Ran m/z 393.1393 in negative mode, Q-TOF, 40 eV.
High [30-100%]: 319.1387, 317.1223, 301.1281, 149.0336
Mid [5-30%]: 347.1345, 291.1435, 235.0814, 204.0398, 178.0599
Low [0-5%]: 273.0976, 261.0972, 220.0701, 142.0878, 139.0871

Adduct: [M+HCOO]-
Precursor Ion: C15H20F3N4O5-
Fragments: 319.1387 C13H18F3N4O2-; 317.1223 C13H16F3N4O2-; 301.1281 C13H16F3N4O-
Formula: C14H19F3N4O3
Rdbe: 6
Groups: amide, lactam, alcohol, pyrazole, trifluoromethyl
Name: 2-(3-hydroxy-2-oxoazepan-1-yl)-N-{[1-methyl-3-(trifluoromethyl)-1H-pyrazol-4-yl]methyl}acetamide
Smiles: FC(F)(F)c1nn(C)cc1CNC(=O)CN1CCCCC(O)C1=O
